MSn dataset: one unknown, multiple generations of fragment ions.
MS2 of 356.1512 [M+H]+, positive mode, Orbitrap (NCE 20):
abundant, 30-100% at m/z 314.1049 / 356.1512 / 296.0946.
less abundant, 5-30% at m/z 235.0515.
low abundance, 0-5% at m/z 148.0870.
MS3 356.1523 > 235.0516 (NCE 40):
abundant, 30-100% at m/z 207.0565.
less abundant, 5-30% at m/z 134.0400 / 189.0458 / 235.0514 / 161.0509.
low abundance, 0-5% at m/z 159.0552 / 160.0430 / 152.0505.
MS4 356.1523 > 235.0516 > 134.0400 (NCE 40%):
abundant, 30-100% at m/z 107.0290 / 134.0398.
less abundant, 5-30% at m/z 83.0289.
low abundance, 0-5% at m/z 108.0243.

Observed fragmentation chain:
C18H19FN5O2+ -(C4H12FN3)-> C14H7N2O2+
1. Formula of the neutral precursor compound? C18H18FN5O2
2. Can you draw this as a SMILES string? CC(C)N(C(=O)c1nn(-c2ccc(F)cc2)ccc1=O)c1cnn(C)c1
